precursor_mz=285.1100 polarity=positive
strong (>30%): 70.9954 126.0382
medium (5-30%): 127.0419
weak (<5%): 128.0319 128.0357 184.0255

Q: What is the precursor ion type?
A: [M+H-H2O]+
Q: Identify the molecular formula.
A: C13H22N2O2S2
Q: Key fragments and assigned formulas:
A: 126.0382 C6H8NS+, 70.9954 C3H3S+
Q: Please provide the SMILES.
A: O=S(Cc1csc(CC)n1)C(C)C(=O)NCC(C)C
Q: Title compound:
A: 2-[(2-ethyl-1,3-thiazol-4-yl)methanesulfinyl]-N-(2-methylpropyl)propanamide
Q: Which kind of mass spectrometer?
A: Bruker timsTOF Pro 2
Q: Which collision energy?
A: 40 eV
Q: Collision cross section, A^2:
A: 162.8
